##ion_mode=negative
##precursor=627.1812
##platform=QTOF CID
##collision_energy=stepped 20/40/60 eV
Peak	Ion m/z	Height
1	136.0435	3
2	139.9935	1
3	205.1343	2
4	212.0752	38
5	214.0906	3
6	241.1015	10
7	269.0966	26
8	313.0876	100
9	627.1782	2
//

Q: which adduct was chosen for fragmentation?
[2M-H]-
So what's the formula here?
C13H18N2O5S
Top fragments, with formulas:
269.0966 C12H17N2O3S-; 241.1015 C11H17N2O2S-; 212.0752 C10H14NO2S-
Please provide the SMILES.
CC(C)(C)NS(=O)(=O)c1ccc(C(=O)NCC(=O)O)cc1
